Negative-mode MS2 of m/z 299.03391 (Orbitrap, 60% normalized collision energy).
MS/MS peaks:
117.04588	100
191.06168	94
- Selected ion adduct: [M-H]-
- Candidate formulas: C14H9ClN4O2 (-0.7 ppm), C11H13Cl2F3N2 (+1.3 ppm), C6H11Cl2FN8O (-1.7 ppm), C11H15ClF2O3S (+4.5 ppm), C11H10ClFN4O3 (-4.5 ppm); 36 CHNOPSFCl formulas within 5 ppm
- Suggest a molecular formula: C14H9ClN4O2
- Structure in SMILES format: O=C(O)c1nnn(-c2ccc(Cl)cc2)c1-c1ccncc1
